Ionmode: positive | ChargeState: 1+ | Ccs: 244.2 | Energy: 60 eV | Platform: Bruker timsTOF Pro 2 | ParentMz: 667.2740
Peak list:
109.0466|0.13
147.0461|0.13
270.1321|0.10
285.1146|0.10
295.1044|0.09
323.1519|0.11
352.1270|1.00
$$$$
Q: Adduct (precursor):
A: [2M+Na]+
Q: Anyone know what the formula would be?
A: C18H18N4O2
Q: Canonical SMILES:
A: O=C(c1cccc2ncccc12)N1CCCCCC1c1ncon1
